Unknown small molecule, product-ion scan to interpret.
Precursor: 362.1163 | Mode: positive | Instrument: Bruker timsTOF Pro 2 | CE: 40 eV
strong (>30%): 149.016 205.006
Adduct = [M+H]+
Precursor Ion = C19H21ClNO4+
Formula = C19H20ClNO4
Rdbe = 10
Smiles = O=C(O)CCC1CCCN(C(=O)c2ccc(-c3ccccc3Cl)o2)C1
